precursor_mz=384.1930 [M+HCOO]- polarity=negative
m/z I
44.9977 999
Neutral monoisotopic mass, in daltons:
339.1947
What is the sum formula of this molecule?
C20H25N3O2
Any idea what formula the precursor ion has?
C21H26N3O4-
Proposed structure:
COc1ccc(CNC(=O)NC2CCC(c3ccccc3)CC2)cn1
MS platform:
Orbitrap ID-X
CE:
NCE 60
